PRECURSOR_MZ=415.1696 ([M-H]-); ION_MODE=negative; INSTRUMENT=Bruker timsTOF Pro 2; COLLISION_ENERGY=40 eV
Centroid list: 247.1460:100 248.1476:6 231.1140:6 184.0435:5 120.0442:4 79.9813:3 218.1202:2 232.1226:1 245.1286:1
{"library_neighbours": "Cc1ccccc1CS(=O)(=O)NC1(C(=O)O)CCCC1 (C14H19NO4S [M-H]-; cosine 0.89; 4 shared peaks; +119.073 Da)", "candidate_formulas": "C22H28N2O4S (-0.2 ppm), C18H28N2O9 (-6.3 ppm), C19H29ClF4O3 (+6.6 ppm); 138 CHNOPSFCl formulas within 10 ppm", "formula": "C22H28N2O4S", "groups": "amide; methoxy; sulfonamide; benzene ring; piperidine", "smiles": "COc1ccc(CNC(=O)C2CCN(S(=O)(=O)Cc3ccccc3C)CC2)cc1"}
